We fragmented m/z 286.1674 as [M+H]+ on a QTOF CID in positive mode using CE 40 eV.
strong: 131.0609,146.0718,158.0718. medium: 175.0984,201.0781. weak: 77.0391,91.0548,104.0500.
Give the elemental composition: C15H19N5O
Annotated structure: O=C(NCc1nncn1-c1ccccc1)NCC1CCC1
Any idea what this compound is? 3-(cyclobutylmethyl)-1-[(4-phenyl-4H-1,2,4-triazol-3-yl)methyl]urea
